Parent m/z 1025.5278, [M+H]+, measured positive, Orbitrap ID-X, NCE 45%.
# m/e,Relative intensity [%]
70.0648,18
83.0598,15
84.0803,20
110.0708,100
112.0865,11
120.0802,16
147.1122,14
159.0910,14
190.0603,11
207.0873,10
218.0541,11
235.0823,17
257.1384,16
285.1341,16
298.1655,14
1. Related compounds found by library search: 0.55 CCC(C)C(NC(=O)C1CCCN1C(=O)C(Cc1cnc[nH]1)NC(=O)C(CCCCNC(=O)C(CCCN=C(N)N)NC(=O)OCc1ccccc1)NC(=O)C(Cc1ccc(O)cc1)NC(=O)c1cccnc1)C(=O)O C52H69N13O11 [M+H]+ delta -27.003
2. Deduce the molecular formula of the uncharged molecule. C50H68N14O10
3. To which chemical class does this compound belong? Organic acids and derivatives > Carboxylic acids and derivatives > Amino acids, peptides, and analogues
4. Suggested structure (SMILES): CCCCC(NC(C)=O)C(=O)NC1CC(=O)NCCCCC(C(=O)O)NC(=O)C(Cc2c[nH]c3ccccc23)NC(=O)C(CCCN=C(N)N)NC(=O)C(Cc2ccccc2)NC(=O)C(Cc2cnc[nH]2)NC1=O
5. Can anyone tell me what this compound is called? Bremelanotide
